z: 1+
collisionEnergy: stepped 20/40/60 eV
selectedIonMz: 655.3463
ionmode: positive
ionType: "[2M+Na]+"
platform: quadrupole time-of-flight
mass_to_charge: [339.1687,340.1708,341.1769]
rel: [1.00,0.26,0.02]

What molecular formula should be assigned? C18H24N2O3
